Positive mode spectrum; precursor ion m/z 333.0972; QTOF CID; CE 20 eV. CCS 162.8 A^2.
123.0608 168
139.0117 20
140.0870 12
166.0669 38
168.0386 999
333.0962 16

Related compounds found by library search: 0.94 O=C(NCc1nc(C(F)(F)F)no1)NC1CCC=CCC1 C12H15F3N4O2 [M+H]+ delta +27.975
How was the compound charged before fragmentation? [M+H]+
Exact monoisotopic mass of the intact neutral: 332.0896
Anyone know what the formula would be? C13H12F4N4O2
DBE: 8
Does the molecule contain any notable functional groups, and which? urea, benzene ring, trifluoromethyl, aryl fluoride
Deduced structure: O=C(NCCc1ccc(F)cc1)NCc1nc(C(F)(F)F)no1
